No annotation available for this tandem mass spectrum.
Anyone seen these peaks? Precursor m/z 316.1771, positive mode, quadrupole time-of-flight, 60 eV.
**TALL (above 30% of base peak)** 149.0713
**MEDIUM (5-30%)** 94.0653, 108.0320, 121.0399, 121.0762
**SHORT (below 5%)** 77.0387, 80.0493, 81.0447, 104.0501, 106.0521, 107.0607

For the [M+H]+ case the neutral comes to 316.1771 - 1.0073 = 315.1698 Da.
Accurate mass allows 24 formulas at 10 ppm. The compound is C16H21N5O2 (+0.9 ppm, 9 rings plus double bonds).
Assign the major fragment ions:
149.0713 C8H9N2O+, loss of C8H13N3O
121.0762 C7H9N2+, loss of C9H13N3O2
121.0399 C6H5N2O+, loss of C10H17N3O
94.0653 C6H8N+, loss of C10H14N4O2
Substructures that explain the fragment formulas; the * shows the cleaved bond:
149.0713 *C(=O)c1cnn2c1CCCC2
121.0762 *c1cnn2c1CCCC2
Assigned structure Cc1noc(C2CCN(C(=O)c3cnn4c3CCCC4)CC2)n1; molecular formula C16H21N5O2.
